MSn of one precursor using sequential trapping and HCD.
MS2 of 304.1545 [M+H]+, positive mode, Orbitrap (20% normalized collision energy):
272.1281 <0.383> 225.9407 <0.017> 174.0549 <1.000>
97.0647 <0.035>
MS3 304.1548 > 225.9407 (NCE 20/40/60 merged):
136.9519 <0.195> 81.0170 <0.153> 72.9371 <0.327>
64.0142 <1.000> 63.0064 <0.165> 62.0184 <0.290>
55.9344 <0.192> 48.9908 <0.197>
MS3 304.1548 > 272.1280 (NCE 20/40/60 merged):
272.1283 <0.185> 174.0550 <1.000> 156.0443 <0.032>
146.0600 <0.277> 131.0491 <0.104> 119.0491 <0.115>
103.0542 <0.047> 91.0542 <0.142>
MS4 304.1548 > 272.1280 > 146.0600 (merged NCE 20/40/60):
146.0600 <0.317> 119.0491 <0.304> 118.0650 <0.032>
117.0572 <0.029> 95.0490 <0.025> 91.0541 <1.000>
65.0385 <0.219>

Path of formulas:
C17H22NO4+ -(CH4O)-> C16H18NO3+ -(C7H10O2)-> C9H8NO+
1. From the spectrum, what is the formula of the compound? C17H21NO4
2. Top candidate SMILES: COCc1c(C(=O)NC2(C)CCOCC2)oc2ccccc12
3. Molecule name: 3-(methoxymethyl)-N-(4-methyloxan-4-yl)-1-benzofuran-2-carboxamide
